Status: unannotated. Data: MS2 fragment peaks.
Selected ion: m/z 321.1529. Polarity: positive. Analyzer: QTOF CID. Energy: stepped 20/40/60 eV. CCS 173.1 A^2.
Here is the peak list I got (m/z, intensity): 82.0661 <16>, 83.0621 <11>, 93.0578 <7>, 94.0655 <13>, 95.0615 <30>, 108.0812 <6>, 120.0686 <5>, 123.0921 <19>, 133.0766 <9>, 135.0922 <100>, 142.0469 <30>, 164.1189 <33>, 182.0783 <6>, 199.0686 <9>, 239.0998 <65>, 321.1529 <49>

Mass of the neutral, [M+H]+ basis: 321.1529 - 1.0073 = 320.1456 Da
Elemental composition C16H18F2N4O (+2.4 ppm, RDBE 9), picked from 35 formulas within 10 ppm.
Major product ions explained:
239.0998 C12H13F2N2O+, loss of C4H6N2
142.0469 C7H6F2N+, loss of C9H13N3O
135.0922 C8H11N2+, loss of C8H8F2N2O
123.0921 C7H11N2+, loss of C9H8F2N2O
82.0661 C5H8N+, loss of C11H11F2N3O
Portions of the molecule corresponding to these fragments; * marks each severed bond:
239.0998 *C1CCCN1CC(=O)Nc1ccc(F)c(F)c1
135.0922 *CCCC(*)c1ccnn1C
123.0921 *CCC(*)c1ccnn1C
82.0661 *CN1CCCC1*
Verdict: Cn1nccc1C1CCCN1CC(=O)Nc1ccc(F)c(F)c1 (formula C16H18F2N4O).
